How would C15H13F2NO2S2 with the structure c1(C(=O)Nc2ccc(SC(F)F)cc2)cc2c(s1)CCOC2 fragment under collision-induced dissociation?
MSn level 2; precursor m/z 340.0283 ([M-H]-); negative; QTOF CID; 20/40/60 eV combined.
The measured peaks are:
over 30%:
150.0020 [C7H4NOS-], 340.0295 [C15H12F2NO2S2-]
5 to 30%:
109.0113 [C6H5S-], 139.0224 [C7H7OS-], 259.0130 [C13H9NOS2-], 289.0235 [C14H11NO2S2-], 310.0177 [C14H10F2NOS2-]
up to 5%:
122.0075 [C6H4NS-]
